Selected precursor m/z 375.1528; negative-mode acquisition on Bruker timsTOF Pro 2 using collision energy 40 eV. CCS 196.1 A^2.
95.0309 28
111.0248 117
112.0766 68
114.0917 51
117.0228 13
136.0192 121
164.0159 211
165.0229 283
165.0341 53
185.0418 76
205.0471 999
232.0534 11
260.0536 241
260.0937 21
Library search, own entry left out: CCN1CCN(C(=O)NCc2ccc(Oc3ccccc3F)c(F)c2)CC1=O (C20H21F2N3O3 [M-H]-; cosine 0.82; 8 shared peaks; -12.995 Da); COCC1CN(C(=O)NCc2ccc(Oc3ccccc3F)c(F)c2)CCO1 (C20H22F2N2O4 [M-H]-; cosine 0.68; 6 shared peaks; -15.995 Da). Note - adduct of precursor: [M-H]-. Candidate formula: C20H22F2N2O3. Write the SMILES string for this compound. C1COCC(CC)N1C(=O)NCc1ccc(Oc2ccccc2F)c(F)c1. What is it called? 3-ethyl-N-{[3-fluoro-4-(2-fluorophenoxy)phenyl]methyl}morpholine-4-carboxamide.
